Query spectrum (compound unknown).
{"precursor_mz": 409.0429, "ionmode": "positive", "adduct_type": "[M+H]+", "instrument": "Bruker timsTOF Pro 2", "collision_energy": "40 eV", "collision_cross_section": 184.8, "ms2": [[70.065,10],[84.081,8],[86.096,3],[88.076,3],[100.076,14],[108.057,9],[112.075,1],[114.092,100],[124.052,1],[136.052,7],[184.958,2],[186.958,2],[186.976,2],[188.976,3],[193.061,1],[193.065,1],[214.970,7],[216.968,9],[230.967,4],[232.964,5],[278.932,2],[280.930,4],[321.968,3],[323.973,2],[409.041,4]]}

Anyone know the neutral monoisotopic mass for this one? 408.0355
Elemental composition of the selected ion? C14H22BrN2O5S+
Peak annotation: 114.092 C6H12NO+; 108.057 C7H8O+; 100.076 C5H10NO+; 84.081 C5H10N+; 70.065 C4H8N+
Deduce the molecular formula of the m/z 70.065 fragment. C4H8N+
Neutral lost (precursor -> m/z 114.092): C8H10BrNO4S
Anything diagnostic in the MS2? 100.076 = methylene-morpholinium
So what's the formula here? C14H21BrN2O5S
How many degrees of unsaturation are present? 5
Functional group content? methoxy, tertiary amine, sulfonamide, benzene ring, morpholine, aryl bromide
Inferred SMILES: c1(OC)cc(S(=O)(=O)NCCN2CCOCC2)c(OC)cc1Br
